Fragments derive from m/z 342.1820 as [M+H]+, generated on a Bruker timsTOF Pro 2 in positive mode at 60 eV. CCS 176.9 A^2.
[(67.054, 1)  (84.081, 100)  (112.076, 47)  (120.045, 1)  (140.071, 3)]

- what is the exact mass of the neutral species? 341.1739
- Candidate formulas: C19H23N3O3 (+2.3 ppm), C16H30ClF2NS (-2.4 ppm), C16H27ClF3NO (+4.1 ppm), C14H29FNO5P (-5.9 ppm), C12H20FN9O2 (+6.8 ppm); 41 CHNOPSFCl formulas within 10 ppm
- Assigned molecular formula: C19H23N3O3
- Fragment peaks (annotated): 112.076 C6H10NO+, 84.081 C5H10N+
- Fingerprint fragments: 84.081 = tetrahydropyridinium (piperidine type)
- Detected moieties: amide, lactam, benzene ring, piperidine
- Give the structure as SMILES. O=C1CCCCN1CC(=O)N1CCCCC1c1nc2ccccc2o1
